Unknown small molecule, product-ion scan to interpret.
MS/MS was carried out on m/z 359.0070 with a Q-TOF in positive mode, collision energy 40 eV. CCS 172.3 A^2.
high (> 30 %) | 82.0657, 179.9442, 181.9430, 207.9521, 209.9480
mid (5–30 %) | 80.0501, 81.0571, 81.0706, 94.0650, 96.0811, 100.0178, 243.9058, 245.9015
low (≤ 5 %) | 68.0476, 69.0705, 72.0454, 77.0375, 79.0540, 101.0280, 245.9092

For [M+H]+ the neutral molecule weighs 359.0070 - 1.0073 = 357.9997.
Allowing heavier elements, C13H15BrN2O3S fits at +2.9 ppm (RDBE 7).
Identify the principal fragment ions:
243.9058 C7H3BrNO2S+, loss of C6H13NO
179.9442 C7H3BrN+, loss of C6H13NO3S
96.0811 C6H10N+, loss of C7H6BrNO3S
82.0657 C5H8N+, loss of C8H8BrNO3S
81.0571 C5H7N+, loss of C8H9BrNO3S
Substructures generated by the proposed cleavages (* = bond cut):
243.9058 *S(=O)(=O)c1cc(Br)cc(C#N)c1
179.9442 *c1cc(Br)cc(C#N)c1
96.0811 *CC1CN(*)CC1C
82.0657 *C1CN(*)CC1C
Conclusion: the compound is CC1CN(S(=O)(=O)c2cc(Br)cc(C#N)c2)CC1CO, formula C13H15BrN2O3S.
